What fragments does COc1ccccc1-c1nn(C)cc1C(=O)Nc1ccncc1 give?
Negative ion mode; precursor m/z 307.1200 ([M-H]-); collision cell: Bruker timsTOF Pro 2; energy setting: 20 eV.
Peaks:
157.0789	3	C10H9N2-
192.0576	3
192.0611	3
194.0720	33
247.0986	14	C15H11N4-
273.0742	4
275.0945	100	C16H11N4O-
307.1207	20	C17H15N4O2-
